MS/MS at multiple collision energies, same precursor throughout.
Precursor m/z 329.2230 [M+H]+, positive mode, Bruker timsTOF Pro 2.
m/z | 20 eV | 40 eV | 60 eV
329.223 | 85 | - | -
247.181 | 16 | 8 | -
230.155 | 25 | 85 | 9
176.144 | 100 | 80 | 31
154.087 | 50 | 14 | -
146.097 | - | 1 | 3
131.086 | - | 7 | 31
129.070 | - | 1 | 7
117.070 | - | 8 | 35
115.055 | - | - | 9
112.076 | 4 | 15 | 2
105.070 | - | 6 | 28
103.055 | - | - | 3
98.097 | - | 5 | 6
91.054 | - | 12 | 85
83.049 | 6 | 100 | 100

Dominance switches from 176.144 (C12H18N+) to 83.049 (C5H7O+) across the collision energy range.
- Which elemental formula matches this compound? C20H28N2O2
- Translate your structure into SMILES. CC1CC1C(=O)NCCC(=O)N1CCCC(c2ccccc2)CC1
- So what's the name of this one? 2-methyl-N-[3-oxo-3-(4-phenylazepan-1-yl)propyl]cyclopropane-1-carboxamide
